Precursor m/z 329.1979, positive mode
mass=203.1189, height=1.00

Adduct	[M+H]+
Formula	C18H24N4O2
Fragments	203.1189 C12H15N2O+
Smiles	CC(Nc1cccc(N2CCCC2=O)c1)c1nc(C(C)(C)C)no1
Name	1-(3-{[1-(3-tert-butyl-1,2,4-oxadiazol-5-yl)ethyl]amino}phenyl)pyrrolidin-2-one
Instrument	Bruker timsTOF Pro 2
Collision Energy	20 eV
Ccs	173.3
